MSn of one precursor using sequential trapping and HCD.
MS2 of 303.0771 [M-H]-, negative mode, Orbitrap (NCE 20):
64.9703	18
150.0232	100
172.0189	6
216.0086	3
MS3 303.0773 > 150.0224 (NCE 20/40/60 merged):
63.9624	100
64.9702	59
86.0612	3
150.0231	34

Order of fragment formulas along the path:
C10H15N4O5S- -(C6H7N3O2)-> C4H8NO3S-
FORMULA	C10H16N4O5S
SMILES	Cn1nccc1C(NS(=O)(=O)N1CCOCC1)C(=O)O
